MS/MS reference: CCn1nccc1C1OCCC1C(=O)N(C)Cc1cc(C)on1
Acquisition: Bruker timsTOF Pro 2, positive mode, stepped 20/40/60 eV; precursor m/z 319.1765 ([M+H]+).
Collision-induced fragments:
mz,intensity
96.0447,685
97.0287,999
123.0557,133
127.0869,447
153.0662,567
193.0975,477
223.1080,483
319.1767,796
Collision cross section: 170.8
